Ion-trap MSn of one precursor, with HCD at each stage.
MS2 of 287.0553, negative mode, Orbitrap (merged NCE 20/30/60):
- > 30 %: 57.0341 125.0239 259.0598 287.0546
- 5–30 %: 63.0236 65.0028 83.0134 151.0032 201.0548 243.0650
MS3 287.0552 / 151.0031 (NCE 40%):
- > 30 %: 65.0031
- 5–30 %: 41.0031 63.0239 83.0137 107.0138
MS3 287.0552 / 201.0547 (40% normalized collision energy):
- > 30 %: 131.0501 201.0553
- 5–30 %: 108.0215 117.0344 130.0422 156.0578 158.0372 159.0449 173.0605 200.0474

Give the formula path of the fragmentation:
C15H11O6-, minus C8H8O2 gives C7H3O4-
C15H11O6-, minus C3H2O3 gives C12H9O3-
Adduct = [M-H]-
Formula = C15H12O6
Np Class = Shikimates and Phenylpropanoids; Flavonoids
Name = aromadendrin
Smiles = C1(=O)c2c(O)cc(O)cc2OC(c2ccc(O)cc2)C1O
